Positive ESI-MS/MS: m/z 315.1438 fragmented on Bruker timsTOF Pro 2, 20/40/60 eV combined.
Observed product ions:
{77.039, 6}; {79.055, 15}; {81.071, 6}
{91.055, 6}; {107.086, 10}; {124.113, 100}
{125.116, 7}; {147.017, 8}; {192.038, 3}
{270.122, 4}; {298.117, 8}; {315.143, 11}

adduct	[M+H]+
formula	C14H17F3N4O
smiles	NC1CC12CCC(NC(=O)c1cc(C(F)(F)F)ncn1)CC2
